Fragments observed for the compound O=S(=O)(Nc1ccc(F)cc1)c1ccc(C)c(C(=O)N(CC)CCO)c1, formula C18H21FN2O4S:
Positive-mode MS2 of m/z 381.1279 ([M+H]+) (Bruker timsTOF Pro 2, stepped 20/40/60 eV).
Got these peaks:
[292.0442,100 "C14H11FNO3S+"; 118.0416,60 "C8H6O+"; 381.1284,53 "C18H22FN2O4S+"; 90.0466,31 "C7H6+"; 202.0668,27; 111.0482,24; 89.0388,17 "C7H5+"; 189.1153,11 "C12H15NO+"; 336.0706,11 "C16H15FNO4S+"; 72.0811,11 "C4H10N+"; 185.0645,10; 294.0430,8; 200.0875,6; 162.0683,4; 363.1183,4 "C18H20FN2O3S+"; 228.0818,3]
